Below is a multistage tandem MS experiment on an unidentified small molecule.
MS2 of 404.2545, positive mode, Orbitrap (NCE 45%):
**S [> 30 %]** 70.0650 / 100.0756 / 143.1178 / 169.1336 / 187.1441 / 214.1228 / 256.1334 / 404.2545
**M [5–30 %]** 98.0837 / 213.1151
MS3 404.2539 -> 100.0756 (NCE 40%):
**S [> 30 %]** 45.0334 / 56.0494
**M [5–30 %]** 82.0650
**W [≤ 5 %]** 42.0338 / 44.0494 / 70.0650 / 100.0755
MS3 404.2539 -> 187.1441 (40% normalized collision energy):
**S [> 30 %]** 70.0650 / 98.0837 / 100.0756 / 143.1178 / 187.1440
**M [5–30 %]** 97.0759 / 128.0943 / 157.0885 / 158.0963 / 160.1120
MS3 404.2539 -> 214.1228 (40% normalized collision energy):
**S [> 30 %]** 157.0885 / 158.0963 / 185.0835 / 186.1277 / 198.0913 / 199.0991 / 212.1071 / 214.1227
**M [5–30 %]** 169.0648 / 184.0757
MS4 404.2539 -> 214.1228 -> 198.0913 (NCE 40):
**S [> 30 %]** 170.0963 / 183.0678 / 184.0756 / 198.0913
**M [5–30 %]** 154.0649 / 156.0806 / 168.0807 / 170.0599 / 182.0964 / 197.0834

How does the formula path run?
C22H34N3O4+ -(C17H24N2O3)-> C5H10NO+
C22H34N3O4+ -(C13H15NO2)-> C9H19N2O2+
C22H34N3O4+ -(C8H18N2O3)-> C14H16NO+ -(CH4)-> C13H12NO+
ADDUCT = [M+H]+
FORMULA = C22H33N3O4
SMILES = CCn1c(C)c(C(C)=O)c2cc(OCC(O)CN3CCN(CCO)CC3)ccc21
